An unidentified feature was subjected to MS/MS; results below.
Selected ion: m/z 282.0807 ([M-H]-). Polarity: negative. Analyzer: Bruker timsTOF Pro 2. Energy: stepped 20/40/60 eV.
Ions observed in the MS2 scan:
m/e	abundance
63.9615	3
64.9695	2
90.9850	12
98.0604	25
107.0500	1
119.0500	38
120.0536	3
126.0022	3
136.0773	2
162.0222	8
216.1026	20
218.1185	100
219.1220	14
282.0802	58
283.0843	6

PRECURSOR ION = C13H16NO4S-
NEUTRAL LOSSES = O2S (sulfur dioxide) to 218.1185
FORMULA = C13H17NO4S
GROUPS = amide, phenol, benzene ring
SMILES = O=C(NCCc1ccccc1O)C1CCS(=O)(=O)C1
